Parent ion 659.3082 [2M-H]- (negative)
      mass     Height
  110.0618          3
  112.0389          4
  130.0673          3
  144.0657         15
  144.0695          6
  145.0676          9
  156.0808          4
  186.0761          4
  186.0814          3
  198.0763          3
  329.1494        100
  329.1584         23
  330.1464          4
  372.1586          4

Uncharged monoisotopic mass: 330.1580
Best-fit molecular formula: C18H22N2O4
Annotate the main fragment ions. 186.0814 C11H10N2O-; 130.0673 C9H8N-
Proposed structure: COC1CC(C(=O)O)N(C(=O)CCc2c[nH]c3c(C)cccc23)C1
Instrument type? Bruker timsTOF Pro 2
Energy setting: 20/40/60 eV combined
Collision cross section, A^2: 243.9
